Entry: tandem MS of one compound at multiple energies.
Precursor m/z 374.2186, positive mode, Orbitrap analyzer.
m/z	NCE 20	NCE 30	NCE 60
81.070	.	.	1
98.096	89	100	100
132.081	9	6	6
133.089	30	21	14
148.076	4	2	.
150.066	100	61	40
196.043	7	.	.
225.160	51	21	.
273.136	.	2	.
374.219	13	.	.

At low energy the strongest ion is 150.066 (C7H8N3O+), but at high energy 98.096 (C6H12N+) outgrows it.
ADDUCT: [M+H]+
FORMULA: C19H27N5O3
SMILES: Cc1cn2nc(OCC3CCN(C(=O)NCC4CCCO4)CC3)ccc2n1
NAME: 4-[({2-methylimidazo[1,2-b]pyridazin-6-yl}oxy)methyl]-N-[(oxolan-2-yl)methyl]piperidine-1-carboxamide
